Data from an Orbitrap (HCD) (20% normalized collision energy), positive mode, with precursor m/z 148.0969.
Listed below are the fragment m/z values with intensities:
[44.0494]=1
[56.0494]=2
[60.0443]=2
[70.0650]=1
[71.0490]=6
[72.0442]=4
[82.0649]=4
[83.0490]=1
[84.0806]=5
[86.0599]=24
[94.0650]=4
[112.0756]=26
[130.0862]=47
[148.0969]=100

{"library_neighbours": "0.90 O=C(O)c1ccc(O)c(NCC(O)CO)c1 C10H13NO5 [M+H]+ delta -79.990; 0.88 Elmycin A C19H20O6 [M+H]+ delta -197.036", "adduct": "[M+H]+", "candidate_formulas": "C6H13NO3 (+0.5 ppm)", "formula": "C6H13NO3", "fragments": "130.0862 C6H12NO2+, 112.0756 C6H10NO+, 86.0599 C4H8NO+", "class": "Organoheterocyclic compounds > Piperidines", "smiles": "OCC1NCCC(O)C1O", "name": "Fagomine", "reported_from": "Morus alba, Castanospermum australe and 5 more"}
